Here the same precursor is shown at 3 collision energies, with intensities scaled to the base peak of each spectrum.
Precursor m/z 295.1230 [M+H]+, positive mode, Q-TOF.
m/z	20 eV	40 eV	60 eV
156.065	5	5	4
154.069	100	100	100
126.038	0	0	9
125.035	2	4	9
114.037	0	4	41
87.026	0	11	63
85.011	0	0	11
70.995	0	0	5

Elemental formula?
C13H18N4O2S
Give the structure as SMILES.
Cc1cc(NC(=O)NC(C)(C)c2nc(C)c(C)s2)no1
